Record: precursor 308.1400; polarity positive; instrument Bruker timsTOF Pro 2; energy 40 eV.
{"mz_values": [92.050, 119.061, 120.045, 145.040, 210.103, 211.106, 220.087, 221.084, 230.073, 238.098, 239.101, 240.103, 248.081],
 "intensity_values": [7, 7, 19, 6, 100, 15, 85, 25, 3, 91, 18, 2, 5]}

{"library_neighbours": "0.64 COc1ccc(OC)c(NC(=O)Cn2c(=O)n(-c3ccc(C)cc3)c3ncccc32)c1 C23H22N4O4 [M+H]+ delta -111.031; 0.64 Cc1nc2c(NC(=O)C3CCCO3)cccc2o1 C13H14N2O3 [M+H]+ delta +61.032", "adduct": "[M+H]+", "neutral_mass": "307.1321", "formula": "C18H17N3O2", "smiles": "CC(C)C(=O)Nc1ccccc1-c1nc2ccccc2[nH]c1=O", "name": "2-methyl-N-[2-(3-oxo-3,4-dihydroquinoxalin-2-yl)phenyl]propanamide"}
